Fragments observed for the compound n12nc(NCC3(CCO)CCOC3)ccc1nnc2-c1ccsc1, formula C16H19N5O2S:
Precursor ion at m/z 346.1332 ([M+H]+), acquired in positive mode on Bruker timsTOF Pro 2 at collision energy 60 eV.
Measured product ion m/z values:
77.0389|56 / 79.0544|61 / 81.0701|39 / 91.0545|37 / 93.0453|103 / 96.0033|52 / 98.0063|38 / 110.0065|142 / 124.0094|37 / 125.0176|136 / 174.0250|61 / 189.0359|34 / 201.0239|49 / 202.0310|93 / 202.0443|40 / 203.0395|999 / 217.0418|38 / 218.0504|306 / 230.0504|274 / 346.1341|27
Ion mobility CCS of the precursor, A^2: 177.0
